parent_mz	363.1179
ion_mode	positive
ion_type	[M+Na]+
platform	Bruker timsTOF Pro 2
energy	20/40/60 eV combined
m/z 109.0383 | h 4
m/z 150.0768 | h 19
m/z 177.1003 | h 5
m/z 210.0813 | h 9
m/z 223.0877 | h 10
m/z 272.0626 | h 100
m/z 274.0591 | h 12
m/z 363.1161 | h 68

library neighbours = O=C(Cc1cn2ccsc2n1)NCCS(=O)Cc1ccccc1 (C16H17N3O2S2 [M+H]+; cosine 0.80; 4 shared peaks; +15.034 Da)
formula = C16H24N2O2S2
groups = urea; thioether; benzene ring
smiles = CC1CN(C(=O)NCCS(=O)Cc2ccccc2)CC(C)S1
